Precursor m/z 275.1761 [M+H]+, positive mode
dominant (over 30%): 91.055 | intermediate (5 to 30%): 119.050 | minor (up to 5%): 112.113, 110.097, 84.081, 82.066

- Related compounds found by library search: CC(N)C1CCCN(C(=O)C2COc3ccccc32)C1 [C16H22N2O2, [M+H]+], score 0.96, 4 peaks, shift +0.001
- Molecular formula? C16H22N2O2
- Best-matching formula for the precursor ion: C16H23N2O2+
- Peak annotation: 119.050 C8H7O+; 110.097 C7H12N+; 91.055 C7H7+
- What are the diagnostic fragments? 91.055 = benzyl/tropylium
- Identify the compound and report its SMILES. CCN1CCC(CNC(=O)C2COc3ccccc32)C1
- Instrument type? Bruker timsTOF Pro 2
- Collision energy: 60 eV
- CCS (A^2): 162.8
